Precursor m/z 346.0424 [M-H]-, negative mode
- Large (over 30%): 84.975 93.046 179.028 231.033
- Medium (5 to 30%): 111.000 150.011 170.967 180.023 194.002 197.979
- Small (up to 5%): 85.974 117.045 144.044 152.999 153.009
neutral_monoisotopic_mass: 347.0495
Formula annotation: C16H14ClN3O2S
What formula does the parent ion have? C16H13ClN3O2S-
Major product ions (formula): 179.028 C8H7N2OS-; 93.046 C5H5N2-; 84.975 C3HOS-
Give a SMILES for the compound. O=C(Nc1cccnc1)C1CSCN1C(=O)c1ccc(Cl)cc1
Which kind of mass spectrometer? Bruker timsTOF Pro 2
Collision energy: 40 eV
CCS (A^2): 182.3
